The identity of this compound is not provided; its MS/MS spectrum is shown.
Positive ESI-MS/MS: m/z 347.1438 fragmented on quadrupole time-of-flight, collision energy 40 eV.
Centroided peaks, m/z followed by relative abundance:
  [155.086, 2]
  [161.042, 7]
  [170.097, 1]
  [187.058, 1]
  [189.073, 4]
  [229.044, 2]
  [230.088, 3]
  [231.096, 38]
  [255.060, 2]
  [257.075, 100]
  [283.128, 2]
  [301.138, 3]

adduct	[M+H]+
neutral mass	346.1351
precursor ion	C18H23N2O3S+
fragments	257.075 C14H13N2OS+; 231.096 C13H15N2S+
formula	C18H22N2O3S
rdbe	9
groups	amide, alcohol, benzene ring, thiazole
smiles	Cc1sc(NC(=O)C(C)(O)C(C)O)nc1-c1ccc2c(c1)CCC2
